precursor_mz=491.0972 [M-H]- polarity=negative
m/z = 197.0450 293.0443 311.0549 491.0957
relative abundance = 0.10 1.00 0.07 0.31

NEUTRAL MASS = 492.1056
FORMULA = C26H20O10
RDBE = 17
CLASS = Phenylpropanoids and polyketides > 2-arylbenzofuran flavonoids
NAME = Salvianolic acid C
SMILES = O=C(C=Cc1ccc(O)c2oc(-c3ccc(O)c(O)c3)cc12)OC(Cc1ccc(O)c(O)c1)C(=O)O
MAIN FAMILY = Lamiaceae
INSTRUMENT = Orbitrap ID-X
COLLISION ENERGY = 20% (normalized)
